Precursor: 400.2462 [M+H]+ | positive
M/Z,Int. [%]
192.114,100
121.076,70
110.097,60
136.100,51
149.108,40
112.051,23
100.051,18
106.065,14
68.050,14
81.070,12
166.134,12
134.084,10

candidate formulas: C20H29N7O2 (+1.6 ppm), C16H37N3O6S (-3.5 ppm), C20H31F6N (+7.1 ppm), C18H39Cl2N3O2 (-7.5 ppm), C14H34FN7O3S (-9.7 ppm); 48 CHNOPSFCl formulas within 10 ppm
formula: C20H29N7O2
precursor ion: C20H30N7O2+
fragments: 192.114 C10H14N3O+; 149.108 C9H13N2+; 136.100 C8H12N2+; 121.076 C7H9N2+; 112.051 C4H6N3O+; 110.097 C7H12N+; 106.065 C7H8N+; 100.051 C3H6N3O+
smiles: CN(C)c1ccc(CCNC(=O)N2CCC(C3CC3)C2c2n[nH]c(=O)n2C)cn1
instrument: Bruker timsTOF Pro 2
collision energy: 60 eV
ccs: 188.9
